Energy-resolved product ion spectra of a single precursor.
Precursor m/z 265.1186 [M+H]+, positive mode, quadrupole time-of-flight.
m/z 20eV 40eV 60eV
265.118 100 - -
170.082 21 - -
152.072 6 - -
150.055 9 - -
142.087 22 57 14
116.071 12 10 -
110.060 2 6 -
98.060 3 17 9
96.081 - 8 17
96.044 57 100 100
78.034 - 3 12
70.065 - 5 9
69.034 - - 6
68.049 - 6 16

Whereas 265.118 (C13H17N2O4+) is the most intense fragment under gentle conditions, 96.044 (C5H6NO+) prevails under harsh ones.
Elemental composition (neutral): C13H16N2O4
Structural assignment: CC(Oc1cccnc1)C(=O)N1CCC(C(=O)O)C1
Known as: 1-[2-(pyridin-3-yloxy)propanoyl]pyrrolidine-3-carboxylic acid
